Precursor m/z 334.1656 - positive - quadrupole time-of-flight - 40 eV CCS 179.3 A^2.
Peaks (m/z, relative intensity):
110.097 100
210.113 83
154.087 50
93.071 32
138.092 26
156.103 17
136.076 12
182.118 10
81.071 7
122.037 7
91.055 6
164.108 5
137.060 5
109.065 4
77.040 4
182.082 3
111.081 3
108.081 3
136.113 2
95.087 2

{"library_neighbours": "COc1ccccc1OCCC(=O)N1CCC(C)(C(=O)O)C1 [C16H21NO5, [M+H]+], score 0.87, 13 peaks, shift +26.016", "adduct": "[M+H]+", "neutral_mass": "333.1576", "formula": "C18H23NO5", "smiles": "COc1ccccc1OCCC(=O)N1CC2CCCC2(C(=O)O)C1"}
